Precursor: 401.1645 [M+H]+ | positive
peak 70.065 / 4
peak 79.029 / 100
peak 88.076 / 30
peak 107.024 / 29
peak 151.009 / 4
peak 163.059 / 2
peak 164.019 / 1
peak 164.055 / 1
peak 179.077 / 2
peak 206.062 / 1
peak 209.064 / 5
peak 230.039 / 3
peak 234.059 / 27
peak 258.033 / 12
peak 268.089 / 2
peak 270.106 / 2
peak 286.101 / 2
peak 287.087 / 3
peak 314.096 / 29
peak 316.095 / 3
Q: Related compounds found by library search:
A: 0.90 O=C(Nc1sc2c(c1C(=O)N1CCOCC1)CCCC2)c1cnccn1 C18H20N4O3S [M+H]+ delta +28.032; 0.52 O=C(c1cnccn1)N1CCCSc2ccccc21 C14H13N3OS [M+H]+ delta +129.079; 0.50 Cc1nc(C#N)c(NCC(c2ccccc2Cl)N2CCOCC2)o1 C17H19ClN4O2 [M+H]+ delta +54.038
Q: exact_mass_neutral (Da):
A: 400.1569
Q: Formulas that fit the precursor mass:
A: C20H24N4O3S (+0.8 ppm), C14H25N8O2PS (+3.4 ppm), C19H27Cl2FN4 (-6.1 ppm); 130 CHNOPSFCl formulas within 10 ppm
Q: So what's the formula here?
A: C20H24N4O3S
Q: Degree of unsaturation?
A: 11
Q: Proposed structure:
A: CC1(C)CCc2c(sc(NC(=O)c3cnccn3)c2C(=O)N2CCOCC2)C1
Q: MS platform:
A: Bruker timsTOF Pro 2
Q: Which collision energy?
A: 60 eV
Q: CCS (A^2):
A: 197.0
